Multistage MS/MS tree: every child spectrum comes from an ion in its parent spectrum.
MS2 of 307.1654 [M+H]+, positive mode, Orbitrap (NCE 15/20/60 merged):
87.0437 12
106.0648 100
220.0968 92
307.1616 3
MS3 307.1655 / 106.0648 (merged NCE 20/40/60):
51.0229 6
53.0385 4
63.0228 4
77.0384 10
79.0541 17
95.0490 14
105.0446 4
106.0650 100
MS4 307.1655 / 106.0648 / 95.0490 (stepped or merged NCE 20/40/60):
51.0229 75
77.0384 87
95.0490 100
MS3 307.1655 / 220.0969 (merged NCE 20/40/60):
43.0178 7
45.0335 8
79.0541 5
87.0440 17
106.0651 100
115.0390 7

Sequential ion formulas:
C16H23N2O4+, minus C9H15NO4 gives C7H8N+
C16H23N2O4+, minus C4H9NO gives C12H14NO3+
Formula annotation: C16H22N2O4
Proposed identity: 5-{[4-(morpholin-4-ylmethyl)phenyl]amino}-5-oxopentanoic acid
SMILES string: C(=O)(O)CCCC(=O)Nc1ccc(CN2CCOCC2)cc1
